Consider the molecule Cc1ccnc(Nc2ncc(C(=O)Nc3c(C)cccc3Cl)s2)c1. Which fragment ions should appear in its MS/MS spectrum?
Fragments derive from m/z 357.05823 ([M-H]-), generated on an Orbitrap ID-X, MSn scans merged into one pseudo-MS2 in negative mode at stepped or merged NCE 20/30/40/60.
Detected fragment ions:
(357.05792,26) (321.08137,8) (229.03145,16) (201.03655,5) (190.04390,5) (165.02242,29) (163.03331,100) (156.05677,13) (155.04893,2) (131.06139,2) (130.05357,2) (97.99436,8) (70.98342,49) (65.01440,3) (57.97556,3)
